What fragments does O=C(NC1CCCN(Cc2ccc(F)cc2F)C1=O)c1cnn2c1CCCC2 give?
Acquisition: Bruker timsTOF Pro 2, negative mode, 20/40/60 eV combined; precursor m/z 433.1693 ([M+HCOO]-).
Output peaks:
119.061;57
126.034;99
126.038;207
202.066;57
240.115;67
387.163;999
387.177;161
397.068;59
CCS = 200.2
